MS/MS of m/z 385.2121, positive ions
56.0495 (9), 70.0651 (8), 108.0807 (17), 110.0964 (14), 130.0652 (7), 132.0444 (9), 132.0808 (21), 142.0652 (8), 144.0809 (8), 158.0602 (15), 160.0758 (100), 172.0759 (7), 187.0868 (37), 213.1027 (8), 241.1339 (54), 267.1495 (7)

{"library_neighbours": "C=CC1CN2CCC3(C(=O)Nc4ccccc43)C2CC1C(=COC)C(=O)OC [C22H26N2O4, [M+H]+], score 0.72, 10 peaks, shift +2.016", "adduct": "[M+H]+", "formula": "C22H28N2O4", "fragments": "241.1339 C15H17N2O+; 187.0868 C11H11N2O+; 160.0758 C10H10NO+; 132.0808 C9H10N+; 108.0807 C7H10N+", "diagnostic_ions": "70.0651 = pyrrolinium (proline/pyrrolidine immonium)", "class": "Organoheterocyclic compounds / Indolizidines", "smiles": "CCC1CN2CCC3(C(=O)Nc4ccccc43)C2CC1C(=COC)C(=O)OC", "main_family": "Rubiaceae", "instrument": "Orbitrap ID-X", "collision_energy": "NCE 60%"}
